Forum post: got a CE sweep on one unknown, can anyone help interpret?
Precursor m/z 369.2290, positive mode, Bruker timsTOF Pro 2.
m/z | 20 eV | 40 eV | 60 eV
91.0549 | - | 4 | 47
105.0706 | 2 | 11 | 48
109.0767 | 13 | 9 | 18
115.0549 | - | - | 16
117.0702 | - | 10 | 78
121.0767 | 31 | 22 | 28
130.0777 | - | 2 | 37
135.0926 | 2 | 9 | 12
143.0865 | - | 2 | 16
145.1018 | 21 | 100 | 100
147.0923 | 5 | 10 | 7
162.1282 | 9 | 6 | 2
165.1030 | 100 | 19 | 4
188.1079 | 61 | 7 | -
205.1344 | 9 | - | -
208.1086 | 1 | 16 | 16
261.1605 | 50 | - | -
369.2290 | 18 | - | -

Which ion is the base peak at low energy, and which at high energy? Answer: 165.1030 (C9H13N2O+) and 145.1018 (C11H13+), respectively.
Adduct: [M+H]+
Fragments: 261.1605 C15H21N2O2+; 208.1086 C10H14N3O2+; 188.1079 C12H14NO+; 165.1030 C9H13N2O+; 147.0923 C9H11N2+; 145.1018 C11H13+; 143.0865 C11H11+; 135.0926 C8H11N2+
Formula: C21H28N4O2
Smiles: CCC1Cc2ccccc2CN1C(=O)NC1CCOC(c2ccnn2C)C1
Name: 3-ethyl-N-[2-(1-methyl-1H-pyrazol-5-yl)oxan-4-yl]-1,2,3,4-tetrahydroisoquinoline-2-carboxamide
